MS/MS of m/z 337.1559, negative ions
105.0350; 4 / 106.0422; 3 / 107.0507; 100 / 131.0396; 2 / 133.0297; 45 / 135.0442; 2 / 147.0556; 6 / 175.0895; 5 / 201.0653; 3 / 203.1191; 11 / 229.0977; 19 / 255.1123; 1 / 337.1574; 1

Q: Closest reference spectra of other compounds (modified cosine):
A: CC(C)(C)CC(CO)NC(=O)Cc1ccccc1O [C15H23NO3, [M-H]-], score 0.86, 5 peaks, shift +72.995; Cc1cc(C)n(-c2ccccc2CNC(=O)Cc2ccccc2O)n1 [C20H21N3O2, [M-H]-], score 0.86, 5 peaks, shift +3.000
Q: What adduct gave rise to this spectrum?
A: [M-H]-
Q: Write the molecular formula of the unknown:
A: C20H22N2O3
Q: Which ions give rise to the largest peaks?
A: 229.0977 C13H13N2O2-; 133.0297 C8H5O2-; 107.0507 C7H7O-
Q: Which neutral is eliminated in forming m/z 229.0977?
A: C7H8O
Q: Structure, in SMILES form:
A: O=C(Cc1ccccc1O)NCc1cccc(NC(=O)C2CCC2)c1
Q: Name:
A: N-(3-{[2-(2-hydroxyphenyl)acetamido]methyl}phenyl)cyclobutanecarboxamide
Q: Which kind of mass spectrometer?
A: Bruker timsTOF Pro 2
Q: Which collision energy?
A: 40 eV
Q: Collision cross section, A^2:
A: 182.3
